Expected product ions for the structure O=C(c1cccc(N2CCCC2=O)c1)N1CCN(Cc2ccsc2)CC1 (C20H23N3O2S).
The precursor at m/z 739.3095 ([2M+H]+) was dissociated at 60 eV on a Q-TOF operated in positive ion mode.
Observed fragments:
97.011 100 C5H5S+
188.071 84 C11H10NO2+
370.159 39 C20H24N3O2S+
284.075 26
87.092 2 C4H11N2+
Collision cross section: 278.9
